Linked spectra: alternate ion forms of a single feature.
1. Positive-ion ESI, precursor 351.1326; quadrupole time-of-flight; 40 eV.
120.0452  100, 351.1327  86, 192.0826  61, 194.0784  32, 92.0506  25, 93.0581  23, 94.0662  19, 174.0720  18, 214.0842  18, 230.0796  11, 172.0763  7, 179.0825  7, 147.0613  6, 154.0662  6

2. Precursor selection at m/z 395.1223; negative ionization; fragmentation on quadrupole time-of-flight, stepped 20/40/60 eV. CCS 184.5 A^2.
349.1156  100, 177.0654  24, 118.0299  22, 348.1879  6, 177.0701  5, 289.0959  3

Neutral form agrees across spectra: 350.1253 from 351.1326 as [M+H]+; 350.1241 from 395.1223 as [M+HCOO]-.
Determine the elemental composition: C18H17F3N2O2. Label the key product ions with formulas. from the [M+HCOO]- precursor, 349.1156 C18H16F3N2O2-; 118.0299 C7H4NO-. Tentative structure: c1(C2CC(O)CN2C(=O)Cc2cccnc2)ccccc1C(F)(F)F.
